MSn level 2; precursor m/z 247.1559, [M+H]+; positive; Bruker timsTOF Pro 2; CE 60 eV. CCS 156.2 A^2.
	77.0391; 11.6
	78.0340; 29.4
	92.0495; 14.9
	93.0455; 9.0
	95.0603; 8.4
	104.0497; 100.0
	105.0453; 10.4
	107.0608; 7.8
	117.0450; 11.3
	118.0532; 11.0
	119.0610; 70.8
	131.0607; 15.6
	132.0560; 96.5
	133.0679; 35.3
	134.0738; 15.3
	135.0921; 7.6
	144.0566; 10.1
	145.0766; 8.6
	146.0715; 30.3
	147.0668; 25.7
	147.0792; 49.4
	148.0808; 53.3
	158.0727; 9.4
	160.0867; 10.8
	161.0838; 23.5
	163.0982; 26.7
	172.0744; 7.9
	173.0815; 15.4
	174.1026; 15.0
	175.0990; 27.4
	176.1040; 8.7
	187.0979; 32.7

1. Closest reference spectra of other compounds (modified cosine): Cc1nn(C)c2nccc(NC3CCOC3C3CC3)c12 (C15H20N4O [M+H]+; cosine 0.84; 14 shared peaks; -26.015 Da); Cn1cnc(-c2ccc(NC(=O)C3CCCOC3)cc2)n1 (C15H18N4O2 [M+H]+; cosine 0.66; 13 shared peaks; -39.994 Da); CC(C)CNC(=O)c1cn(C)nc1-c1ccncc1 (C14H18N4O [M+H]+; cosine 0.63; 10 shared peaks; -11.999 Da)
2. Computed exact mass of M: 246.1481
3. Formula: C13H18N4O
4. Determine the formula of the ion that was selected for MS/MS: C13H19N4O+
5. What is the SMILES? Cc1nn(C)c2nccc(NCC3CCCO3)c12
